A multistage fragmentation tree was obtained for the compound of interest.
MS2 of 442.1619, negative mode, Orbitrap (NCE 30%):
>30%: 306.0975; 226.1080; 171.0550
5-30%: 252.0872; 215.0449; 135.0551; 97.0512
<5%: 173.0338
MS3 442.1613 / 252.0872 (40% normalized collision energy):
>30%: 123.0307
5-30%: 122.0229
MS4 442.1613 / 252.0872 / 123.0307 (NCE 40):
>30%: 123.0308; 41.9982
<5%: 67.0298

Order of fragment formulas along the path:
C23H20N7O3-, minus C10H10N2O2 gives C13H10N5O-, minus C9H7N gives C4H3N4O-
Question: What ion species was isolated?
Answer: [M-H]-
Question: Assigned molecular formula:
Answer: C23H21N7O3
Question: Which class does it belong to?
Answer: Organoheterocyclic compounds / Benzodiazepines
Question: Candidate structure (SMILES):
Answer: O=C(CC1NC(=O)c2ccccc2NC1=O)Nc1n[nH]c(CCc2c[nH]c3ccccc23)n1
